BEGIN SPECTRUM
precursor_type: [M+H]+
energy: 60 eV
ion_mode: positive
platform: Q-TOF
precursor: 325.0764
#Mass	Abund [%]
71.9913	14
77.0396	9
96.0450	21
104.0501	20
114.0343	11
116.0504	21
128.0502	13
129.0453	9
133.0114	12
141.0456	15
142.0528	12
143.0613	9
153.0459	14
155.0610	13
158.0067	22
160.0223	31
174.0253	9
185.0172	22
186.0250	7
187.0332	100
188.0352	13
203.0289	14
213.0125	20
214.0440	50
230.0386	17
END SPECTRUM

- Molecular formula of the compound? C16H12N4O2S
- What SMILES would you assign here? Cc1cc(Cn2cnc3c(-c4ccccc4)nsc3c2=O)no1
- State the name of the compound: 6-[(5-methyl-1,2-oxazol-3-yl)methyl]-3-phenyl-6H,7H-[1,2]thiazolo[4,5-d]pyrimidin-7-one
